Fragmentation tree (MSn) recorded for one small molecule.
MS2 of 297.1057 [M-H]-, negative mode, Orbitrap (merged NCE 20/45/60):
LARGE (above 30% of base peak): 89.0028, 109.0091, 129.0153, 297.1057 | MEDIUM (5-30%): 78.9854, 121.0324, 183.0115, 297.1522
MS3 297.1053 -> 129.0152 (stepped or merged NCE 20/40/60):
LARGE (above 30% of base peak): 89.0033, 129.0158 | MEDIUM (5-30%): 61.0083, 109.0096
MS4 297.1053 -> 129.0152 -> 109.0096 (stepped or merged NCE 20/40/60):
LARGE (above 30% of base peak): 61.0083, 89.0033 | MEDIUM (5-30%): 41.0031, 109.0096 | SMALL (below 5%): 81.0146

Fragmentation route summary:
C14H15F2N2O3- -(C8H12N2O2)-> C6H3F2O- -(FH)-> C6H2FO-
- Top-ranked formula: C14H16F2N2O3
- SMILES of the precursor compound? CC(CN1CCCC1=O)NC(=O)c1c(F)ccc(O)c1F
